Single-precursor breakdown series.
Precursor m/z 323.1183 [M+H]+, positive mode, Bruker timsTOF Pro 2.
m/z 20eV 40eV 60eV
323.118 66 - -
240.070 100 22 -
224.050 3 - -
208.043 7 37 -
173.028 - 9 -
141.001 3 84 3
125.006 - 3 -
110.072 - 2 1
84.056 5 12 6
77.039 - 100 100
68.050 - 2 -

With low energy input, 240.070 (C11H14NO3S+) is the prominent product ion; with high energy input, 77.039 (C6H5+) is.
1. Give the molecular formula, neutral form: C14H18N4O3S
2. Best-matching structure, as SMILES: COC1CC(c2nncn2C)N(S(=O)(=O)c2ccccc2)C1
